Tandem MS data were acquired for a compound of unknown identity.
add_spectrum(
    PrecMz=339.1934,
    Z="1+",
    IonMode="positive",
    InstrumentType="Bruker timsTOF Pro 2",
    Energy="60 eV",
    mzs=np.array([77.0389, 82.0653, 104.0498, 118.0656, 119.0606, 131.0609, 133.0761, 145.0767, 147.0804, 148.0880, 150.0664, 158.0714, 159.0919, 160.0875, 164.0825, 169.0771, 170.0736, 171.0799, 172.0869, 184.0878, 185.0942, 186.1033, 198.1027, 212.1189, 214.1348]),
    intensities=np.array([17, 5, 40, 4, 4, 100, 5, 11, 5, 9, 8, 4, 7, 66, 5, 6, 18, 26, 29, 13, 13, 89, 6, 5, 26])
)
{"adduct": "[M+H]+", "fragments": "186.1033 C11H12N3+; 160.0875 C9H10N3+; 131.0609 C8H7N2+", "formula": "C18H22N6O", "smiles": "Cc1cc(NC2CCCN(c3nccn(C)c3=O)C2)c(C#N)c(C)n1"}
